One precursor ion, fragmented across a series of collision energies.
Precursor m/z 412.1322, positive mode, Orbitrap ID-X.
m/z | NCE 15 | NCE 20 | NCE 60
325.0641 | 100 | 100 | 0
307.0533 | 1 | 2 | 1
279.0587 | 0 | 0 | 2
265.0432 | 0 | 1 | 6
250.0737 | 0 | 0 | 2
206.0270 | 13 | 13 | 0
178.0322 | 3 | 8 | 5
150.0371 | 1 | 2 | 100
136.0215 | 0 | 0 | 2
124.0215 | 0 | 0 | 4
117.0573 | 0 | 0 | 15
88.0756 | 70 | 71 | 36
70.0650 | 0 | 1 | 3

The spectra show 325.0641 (C17H13N2O3S+) as the strongest signal at low energy, with 150.0371 (C8H8NS+) taking its place at high energy.
{"adduct": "[M+H]+", "fragments": "325.0641 C17H13N2O3S+, 206.0270 C10H8NO2S+, 150.0371 C8H8NS+, 117.0573 C8H7N+, 88.0756 C4H10NO+", "formula": "C21H21N3O4S", "smiles": "O=C(CN1C(=O)CSc2ccccc21)Nc1ccccc1C(=O)N1CCOCC1"}
